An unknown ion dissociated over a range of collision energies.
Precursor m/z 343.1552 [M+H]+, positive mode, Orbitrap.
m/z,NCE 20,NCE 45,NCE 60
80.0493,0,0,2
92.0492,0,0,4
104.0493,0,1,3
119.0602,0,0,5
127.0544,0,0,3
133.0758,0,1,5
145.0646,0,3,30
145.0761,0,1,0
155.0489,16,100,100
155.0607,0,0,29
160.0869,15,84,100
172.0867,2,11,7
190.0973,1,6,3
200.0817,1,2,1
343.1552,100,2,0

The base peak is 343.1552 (C21H19N4O+) when the collision energy is low and 160.0869 (C9H10N3+) when it is high.
{"fragments": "172.0867 C10H10N3+, 160.0869 C9H10N3+, 155.0607 C10H7N2+, 155.0489 C11H7O+", "formula": "C21H18N4O", "smiles": "Cc1cc2ncc3c(n2n1)CCN(C(=O)c1cccc2ccccc12)C3"}
